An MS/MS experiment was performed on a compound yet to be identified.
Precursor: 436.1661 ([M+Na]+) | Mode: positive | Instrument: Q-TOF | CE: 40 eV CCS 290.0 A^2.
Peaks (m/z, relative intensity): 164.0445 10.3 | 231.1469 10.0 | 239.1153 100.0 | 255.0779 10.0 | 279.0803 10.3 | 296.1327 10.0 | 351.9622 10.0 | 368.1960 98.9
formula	C22H27N3O3S
groups	amide; aniline nitrogen; sulfonamide; benzene ring
smiles	CN(C)c1ccc(C2(C(=O)N3CCN(S(C)(=O)=O)c4ccccc4C3)CC2)cc1
